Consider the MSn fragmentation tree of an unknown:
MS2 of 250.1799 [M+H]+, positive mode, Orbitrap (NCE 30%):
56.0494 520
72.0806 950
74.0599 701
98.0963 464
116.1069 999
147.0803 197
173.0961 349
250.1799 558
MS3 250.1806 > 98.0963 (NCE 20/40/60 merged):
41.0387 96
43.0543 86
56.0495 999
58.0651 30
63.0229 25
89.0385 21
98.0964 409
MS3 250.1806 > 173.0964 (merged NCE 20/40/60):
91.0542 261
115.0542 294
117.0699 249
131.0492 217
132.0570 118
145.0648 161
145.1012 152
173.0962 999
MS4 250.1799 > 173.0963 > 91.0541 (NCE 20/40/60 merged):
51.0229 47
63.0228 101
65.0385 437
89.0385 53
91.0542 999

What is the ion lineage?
C15H24NO2+ -(C9H12O2)-> C6H12N+
C15H24NO2+ -(C3H11NO)-> C12H13O+ -(C5H6O)-> C7H7+
Formula	C15H23NO2
Class	Phenol ethers
Name	Alprenolol
Smiles	C=CCc1ccccc1OCC(O)CNC(C)C
